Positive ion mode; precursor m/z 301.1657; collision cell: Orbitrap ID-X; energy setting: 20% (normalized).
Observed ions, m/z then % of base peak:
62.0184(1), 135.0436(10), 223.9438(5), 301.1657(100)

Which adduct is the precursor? [M+H]+
Neutral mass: 300.1586
Formula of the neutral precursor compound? C16H20N4O2
Peak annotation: 135.0436 C8H7O2+
Deduced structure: COc1cccc(C(=O)N2CCn3c(nnc3C(C)C)C2)c1
Name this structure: 7-(3-METHOXYBENZOYL)-3-(PROPAN-2-YL)-5H,6H,7H,8H-[1,2,4]TRIAZOLO[4,3-A]PYRAZINE
